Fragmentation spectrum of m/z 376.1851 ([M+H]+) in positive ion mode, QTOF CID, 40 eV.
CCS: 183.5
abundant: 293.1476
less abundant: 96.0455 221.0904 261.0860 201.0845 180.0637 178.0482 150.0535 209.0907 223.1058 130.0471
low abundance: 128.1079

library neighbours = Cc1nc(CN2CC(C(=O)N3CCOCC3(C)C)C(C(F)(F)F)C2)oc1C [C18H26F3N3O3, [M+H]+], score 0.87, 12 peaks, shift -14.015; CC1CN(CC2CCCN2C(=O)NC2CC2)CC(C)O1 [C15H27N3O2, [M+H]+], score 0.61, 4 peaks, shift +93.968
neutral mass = 375.1770
formula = C17H24F3N3O3
fragments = 293.1476 C13H20F3N2O2+, 261.0860 C11H12F3N2O2+, 221.0904 C9H12F3N2O+
smiles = Cc1cnc(CN2CC(C(=O)N3CCOCC3(C)C)C(C(F)(F)F)C2)o1
